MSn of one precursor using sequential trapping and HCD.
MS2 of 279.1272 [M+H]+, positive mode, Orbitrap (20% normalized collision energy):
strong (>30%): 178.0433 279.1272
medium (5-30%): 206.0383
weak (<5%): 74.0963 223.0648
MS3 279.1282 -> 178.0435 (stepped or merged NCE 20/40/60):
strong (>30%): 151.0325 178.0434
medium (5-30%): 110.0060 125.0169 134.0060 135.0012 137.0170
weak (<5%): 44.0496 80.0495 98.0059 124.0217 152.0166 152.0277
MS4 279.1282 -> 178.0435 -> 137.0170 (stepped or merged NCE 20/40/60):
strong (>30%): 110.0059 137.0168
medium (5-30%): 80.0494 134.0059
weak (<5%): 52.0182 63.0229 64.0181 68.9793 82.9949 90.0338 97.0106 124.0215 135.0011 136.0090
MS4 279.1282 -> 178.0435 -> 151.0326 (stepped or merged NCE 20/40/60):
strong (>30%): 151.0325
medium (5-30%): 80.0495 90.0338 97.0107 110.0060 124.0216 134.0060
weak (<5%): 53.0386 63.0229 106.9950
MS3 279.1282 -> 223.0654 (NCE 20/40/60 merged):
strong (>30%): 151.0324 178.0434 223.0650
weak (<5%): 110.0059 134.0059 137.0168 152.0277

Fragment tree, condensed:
C13H19N4OS+ -(C5H11NO)-> C8H8N3S+ -(C2H3N)-> C6H5N2S+
C13H19N4OS+ -(C5H11NO)-> C8H8N3S+ -(CHN)-> C7H7N2S+
C13H19N4OS+ -(C4H8)-> C9H11N4OS+
formula: C13H18N4OS
smiles: C(C)(C)(C)NC(=O)C(C)Nc1ncnc2ccsc12
